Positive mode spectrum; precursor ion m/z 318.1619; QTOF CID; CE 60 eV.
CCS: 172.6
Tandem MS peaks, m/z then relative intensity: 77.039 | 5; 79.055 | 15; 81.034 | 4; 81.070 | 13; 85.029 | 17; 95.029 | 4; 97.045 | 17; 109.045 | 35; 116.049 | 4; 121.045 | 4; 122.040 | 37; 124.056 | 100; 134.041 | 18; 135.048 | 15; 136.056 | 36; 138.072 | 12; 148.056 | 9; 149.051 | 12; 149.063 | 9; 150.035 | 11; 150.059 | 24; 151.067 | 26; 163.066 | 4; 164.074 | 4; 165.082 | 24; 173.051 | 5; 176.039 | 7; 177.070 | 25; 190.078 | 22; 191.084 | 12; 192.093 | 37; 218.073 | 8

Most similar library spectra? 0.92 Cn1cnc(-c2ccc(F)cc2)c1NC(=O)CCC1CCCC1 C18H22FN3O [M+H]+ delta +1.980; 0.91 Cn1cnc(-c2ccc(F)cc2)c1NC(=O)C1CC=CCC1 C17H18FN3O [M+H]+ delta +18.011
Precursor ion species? [M+H]+
Which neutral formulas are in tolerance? C18H24NO2P (+0.5 ppm), C17H20FN3O2 (+2.1 ppm), C14H24ClF4N (+4.0 ppm), C10H25FN3O5P (+9.6 ppm), C15H19F4N3 (+9.8 ppm); 29 CHNOPSFCl formulas within 10 ppm
Anyone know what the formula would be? C17H20FN3O2
Any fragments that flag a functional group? 109.045 = fluorobenzyl, 77.039 = phenyl
Deduced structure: Cn1cnc(-c2ccc(F)cc2)c1NC(=O)CCC1CCCO1
